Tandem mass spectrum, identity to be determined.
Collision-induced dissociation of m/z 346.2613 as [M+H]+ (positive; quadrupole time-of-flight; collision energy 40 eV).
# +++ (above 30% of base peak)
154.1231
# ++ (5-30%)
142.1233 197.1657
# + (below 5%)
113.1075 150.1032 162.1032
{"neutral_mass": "345.2529", "precursor_ion": "C19H32N5O+", "fragments": "197.1657 C11H21N2O+, 154.1231 C9H16NO+, 142.1233 C8H16NO+", "formula": "C19H31N5O", "rdbe": "7", "groups": "amide; tertiary amine", "smiles": "CC(C)(C)C(=O)N1CCCN(Cc2nnc(C3CC3)n2C2CC2)CC1"}
